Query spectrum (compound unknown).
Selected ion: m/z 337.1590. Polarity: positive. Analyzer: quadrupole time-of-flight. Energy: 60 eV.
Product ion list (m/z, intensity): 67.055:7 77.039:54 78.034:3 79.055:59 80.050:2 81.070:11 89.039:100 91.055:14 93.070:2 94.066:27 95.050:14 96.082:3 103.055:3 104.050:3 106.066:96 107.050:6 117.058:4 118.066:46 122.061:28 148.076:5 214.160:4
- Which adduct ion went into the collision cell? [M+H]+
- Give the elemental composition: C17H24N2O3S
- Can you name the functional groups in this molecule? amide; sulfonamide; benzene ring
- Structure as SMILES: CC(=O)NCc1ccc(S(=O)(=O)N2CC3(CCCCC3)C2)cc1
